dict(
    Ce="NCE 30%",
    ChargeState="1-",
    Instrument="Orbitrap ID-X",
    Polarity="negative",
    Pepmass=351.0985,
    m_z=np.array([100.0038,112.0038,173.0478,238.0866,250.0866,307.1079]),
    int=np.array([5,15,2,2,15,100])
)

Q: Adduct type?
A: [M-H]-
Q: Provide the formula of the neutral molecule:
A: C19H16N2O5
Q: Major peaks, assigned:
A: 307.1079 C18H15N2O3-; 250.0866 C16H12NO2-; 100.0038 C3H2NO3-
Q: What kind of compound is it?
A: Carboxylic acids and derivatives / Amino acids, peptides, and analogues
Q: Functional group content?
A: carboxylic acid; amide; benzene ring; pyridine
Q: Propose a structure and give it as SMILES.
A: Cc1nc(C(=O)NCC(=O)O)c(O)c2ccc(Oc3ccccc3)cc12
Q: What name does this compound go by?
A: Roxadustat
